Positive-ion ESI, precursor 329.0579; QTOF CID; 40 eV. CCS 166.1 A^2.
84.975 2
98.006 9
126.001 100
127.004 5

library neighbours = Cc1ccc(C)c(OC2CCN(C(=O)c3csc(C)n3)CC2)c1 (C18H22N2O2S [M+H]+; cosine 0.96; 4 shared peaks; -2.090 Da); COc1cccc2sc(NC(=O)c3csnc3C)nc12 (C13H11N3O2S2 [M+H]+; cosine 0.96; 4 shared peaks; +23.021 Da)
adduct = [M+H]+
neutral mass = 328.0493
candidate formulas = C17H13FN2S2 (+0.6 ppm), C14H11F3N2O2S (+3.9 ppm), C9H17F4O4PS (-4.6 ppm), C13H22Cl2OS2 (+5.2 ppm), C7H14ClF4N4O2P (+8.3 ppm); 106 CHNOPSFCl formulas within 10 ppm
formula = C14H11F3N2O2S
fragments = 98.006 C4H4NS+
rdbe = 9
smiles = Cc1nc(C(=O)N2CCOc3ccc(C(F)(F)F)cc32)cs1
